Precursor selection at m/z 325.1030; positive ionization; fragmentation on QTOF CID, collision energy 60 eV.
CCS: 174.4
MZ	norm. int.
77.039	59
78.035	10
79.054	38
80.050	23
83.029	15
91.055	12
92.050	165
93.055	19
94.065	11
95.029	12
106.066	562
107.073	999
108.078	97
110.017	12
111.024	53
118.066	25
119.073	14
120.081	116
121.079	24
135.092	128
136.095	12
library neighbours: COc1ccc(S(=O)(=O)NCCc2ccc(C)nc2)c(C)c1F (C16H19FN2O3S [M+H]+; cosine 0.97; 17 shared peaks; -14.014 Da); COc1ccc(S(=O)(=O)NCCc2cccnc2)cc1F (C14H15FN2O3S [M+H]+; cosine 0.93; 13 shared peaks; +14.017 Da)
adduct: [M+H]+
candidate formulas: C14H16N2O7 (-0.1 ppm), C7H19ClF2N6O2S (+3.2 ppm), C15H17FN2O3S (+4.1 ppm), C8H18F2N2O9 (-7.1 ppm), C10H17F5N2O2S (+8.1 ppm); 77 CHNOPSFCl formulas within 10 ppm
formula: C15H17FN2O3S
precursor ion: C15H18FN2O3S+
fragments: 120.081 C8H10N+, 111.024 C6H4FO+, 107.073 C7H9N+, 79.054 C6H7+
smiles: c1c(S(=O)(=O)NCCc2ccc(C)nc2)ccc(F)c1OC
